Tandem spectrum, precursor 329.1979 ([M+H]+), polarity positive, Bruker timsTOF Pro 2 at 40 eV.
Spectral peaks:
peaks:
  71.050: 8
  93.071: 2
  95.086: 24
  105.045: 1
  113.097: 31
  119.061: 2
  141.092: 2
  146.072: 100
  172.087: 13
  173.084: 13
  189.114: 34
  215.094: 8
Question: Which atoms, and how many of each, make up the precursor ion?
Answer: C18H25N4O2+
Question: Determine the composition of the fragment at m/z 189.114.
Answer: C10H13N4+
Question: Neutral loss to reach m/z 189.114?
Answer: C8H12O2
Question: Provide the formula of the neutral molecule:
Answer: C18H24N4O2
Question: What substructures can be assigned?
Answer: amide; aniline nitrogen; nitrile; pyridine; piperazine
Question: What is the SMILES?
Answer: CCC1OCCCC1C(=O)N1CCN(c2ncccc2C#N)CC1
Question: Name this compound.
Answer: 2-[4-(2-ethyloxane-3-carbonyl)piperazin-1-yl]pyridine-3-carbonitrile
